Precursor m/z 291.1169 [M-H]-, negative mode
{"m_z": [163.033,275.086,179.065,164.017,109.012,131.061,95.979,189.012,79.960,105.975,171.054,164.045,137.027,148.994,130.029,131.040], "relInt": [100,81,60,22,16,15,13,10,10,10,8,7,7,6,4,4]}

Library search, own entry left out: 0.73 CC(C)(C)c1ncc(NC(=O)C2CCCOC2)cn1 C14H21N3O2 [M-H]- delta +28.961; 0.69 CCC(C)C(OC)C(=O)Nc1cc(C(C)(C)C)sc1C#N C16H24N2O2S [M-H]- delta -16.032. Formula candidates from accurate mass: C15H20N2O2S (-1.3 ppm), C16H21O3P (+4.6 ppm), C7H19ClF2N6O2 (+5.4 ppm), C12H21ClF4O (+8.5 ppm); 32 CHNOPSFCl formulas within 10 ppm. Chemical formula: C15H20N2O2S. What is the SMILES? CC(C)(C)c1cc(NC(=O)COCC2CC2)c(C#N)s1. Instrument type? Bruker timsTOF Pro 2. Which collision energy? 60 eV. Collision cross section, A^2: 178.3.
